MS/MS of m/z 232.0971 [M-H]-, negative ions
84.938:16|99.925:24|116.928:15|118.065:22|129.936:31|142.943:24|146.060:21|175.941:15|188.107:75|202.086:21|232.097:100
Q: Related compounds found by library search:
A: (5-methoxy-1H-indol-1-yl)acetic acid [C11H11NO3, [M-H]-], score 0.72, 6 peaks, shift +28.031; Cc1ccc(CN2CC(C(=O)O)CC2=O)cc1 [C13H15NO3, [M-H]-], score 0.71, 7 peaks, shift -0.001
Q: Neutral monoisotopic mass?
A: 233.1052
Q: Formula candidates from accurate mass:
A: C7H16N5O2P (+0.9 ppm), C11H17F2NS (-2.6 ppm), C6H12FN7O2 (+3.1 ppm), C13H15NO3 (-3.5 ppm); 6 CHNOPSFCl formulas within 5 ppm
Q: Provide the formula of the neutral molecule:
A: C13H15NO3
Q: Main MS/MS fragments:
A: 202.086 C12H12NO2-, 188.107 C12H14NO-, 146.060 C9H8NO-, 118.065 C8H8N-
Q: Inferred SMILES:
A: C1C(C(=O)O)CC(=O)N1C(C)c1ccccc1
Q: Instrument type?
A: Orbitrap ID-X
Q: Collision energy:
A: 30% (normalized)
